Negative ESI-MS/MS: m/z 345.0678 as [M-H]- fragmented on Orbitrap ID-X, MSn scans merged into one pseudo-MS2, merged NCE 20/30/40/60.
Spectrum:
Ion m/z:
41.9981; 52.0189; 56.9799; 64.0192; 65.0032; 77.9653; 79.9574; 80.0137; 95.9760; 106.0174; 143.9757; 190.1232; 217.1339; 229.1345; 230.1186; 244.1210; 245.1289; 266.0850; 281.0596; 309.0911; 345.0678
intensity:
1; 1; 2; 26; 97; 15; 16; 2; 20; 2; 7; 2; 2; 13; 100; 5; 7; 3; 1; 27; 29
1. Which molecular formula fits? C14H19ClN2O4S
2. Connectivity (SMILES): CC(NC(=O)c1cc(S(N)(=O)=O)c(Cl)o1)C1CC2CCC1C2
